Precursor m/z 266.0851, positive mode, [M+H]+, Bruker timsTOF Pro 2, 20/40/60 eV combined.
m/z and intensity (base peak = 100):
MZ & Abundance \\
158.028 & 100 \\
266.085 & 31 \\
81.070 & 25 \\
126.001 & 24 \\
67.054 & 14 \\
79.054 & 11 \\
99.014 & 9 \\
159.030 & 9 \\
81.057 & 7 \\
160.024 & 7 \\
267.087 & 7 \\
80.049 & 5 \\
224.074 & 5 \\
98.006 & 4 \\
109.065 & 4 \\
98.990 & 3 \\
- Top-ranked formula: C13H15NO3S
- Structure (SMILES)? COC(=O)c1csc(NC(=O)CC2C=CCC2)c1
